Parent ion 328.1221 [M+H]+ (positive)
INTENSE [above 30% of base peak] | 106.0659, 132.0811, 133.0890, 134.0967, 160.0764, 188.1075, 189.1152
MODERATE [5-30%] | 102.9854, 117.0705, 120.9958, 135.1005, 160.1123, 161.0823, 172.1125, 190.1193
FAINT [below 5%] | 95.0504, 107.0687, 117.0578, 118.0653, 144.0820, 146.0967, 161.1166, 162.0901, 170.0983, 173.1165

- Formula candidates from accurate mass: C15H21NO5S (+2.4 ppm), C12H19F2NO7 (+5.7 ppm), C16H22FNOS2 (+6.5 ppm); 47 CHNOPSFCl formulas within 10 ppm
- Which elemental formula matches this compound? C15H21NO5S
- Give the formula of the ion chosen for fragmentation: C15H22NO5S+
- Double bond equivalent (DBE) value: 6
- What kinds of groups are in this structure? amide, sulfone, alcohol, benzene ring
- Which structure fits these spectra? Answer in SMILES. CC(C(=O)N1CCCc2ccccc21)S(=O)(=O)CC(O)CO
- MS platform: Bruker timsTOF Pro 2
- Which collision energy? 40 eV
- CCS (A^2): 169.5
